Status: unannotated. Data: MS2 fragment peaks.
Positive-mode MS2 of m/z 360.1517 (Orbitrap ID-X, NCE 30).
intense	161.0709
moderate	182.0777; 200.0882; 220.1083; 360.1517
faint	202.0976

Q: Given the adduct [M+H]+, what is the neutral mass? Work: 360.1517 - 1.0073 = 359.1444 Da.
formula_candidates=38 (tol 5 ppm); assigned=C19H19F2N3O2; error=-0.3 ppm; rdbe=11
Top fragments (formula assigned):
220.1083 C11H14N3O2+, loss of C8H6F2
202.0976 C11H12N3O+, loss of C8H8F2O
200.0882 C10H12F2NO+, loss of C9H8N2O
182.0777 C10H10F2N+, loss of C9H10N2O2
161.0709 C9H9N2O+, loss of C10H11F2NO
Bond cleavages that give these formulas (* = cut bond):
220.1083 *C(O)CN(*)C(=O)Nc1ccc2c(n1)CCC2
200.0882 *N1CC(O)CC1c1ccc(F)c(F)c1
182.0777 *C1CC(c2ccc(F)c(F)c2)N(*)C1
161.0709 *C(=O)Nc1ccc2c(n1)CCC2
This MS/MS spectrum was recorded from O=C(Nc1ccc2c(n1)CCC2)N1CC(O)CC1c1ccc(F)c(F)c1, which has the formula C19H19F2N3O2.
